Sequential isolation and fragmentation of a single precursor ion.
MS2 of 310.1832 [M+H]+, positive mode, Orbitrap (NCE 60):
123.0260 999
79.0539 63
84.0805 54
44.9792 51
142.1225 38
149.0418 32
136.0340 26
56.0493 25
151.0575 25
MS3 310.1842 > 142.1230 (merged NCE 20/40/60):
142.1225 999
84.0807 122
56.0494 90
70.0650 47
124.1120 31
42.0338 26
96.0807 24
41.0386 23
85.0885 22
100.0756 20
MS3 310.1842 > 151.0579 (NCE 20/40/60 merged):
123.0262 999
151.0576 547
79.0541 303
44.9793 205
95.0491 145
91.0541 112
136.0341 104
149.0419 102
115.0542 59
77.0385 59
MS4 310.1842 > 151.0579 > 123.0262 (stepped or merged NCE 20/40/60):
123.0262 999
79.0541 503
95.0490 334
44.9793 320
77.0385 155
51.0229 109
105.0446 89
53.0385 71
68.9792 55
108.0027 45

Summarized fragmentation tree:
C17H28NO2S+ -(C9H12OS)-> C8H16NO+
C17H28NO2S+ -(C8H17NO2)-> C9H11S+ -(C2H4)-> C7H7S+
FORMULA: C17H27NO2S
SMILES: Cc1ccc(SCCOCCN2CC(C)OC(C)C2)cc1
